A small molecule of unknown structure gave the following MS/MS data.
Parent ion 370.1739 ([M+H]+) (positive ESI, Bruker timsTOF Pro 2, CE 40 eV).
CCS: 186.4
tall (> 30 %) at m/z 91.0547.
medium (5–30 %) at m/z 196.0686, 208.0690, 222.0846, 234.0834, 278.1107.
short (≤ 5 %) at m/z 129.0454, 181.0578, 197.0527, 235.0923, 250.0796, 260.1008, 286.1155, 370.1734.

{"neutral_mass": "369.1653", "precursor_ion": "C21H22F2N3O+", "neutral_losses": "C7H8 (toluene) to 278.1107", "formula": "C21H21F2N3O", "rdbe": "12", "smiles": "FC(F)c1nc(N(Cc2ccccc2)CC2CCCO2)c2ccccc2n1"}
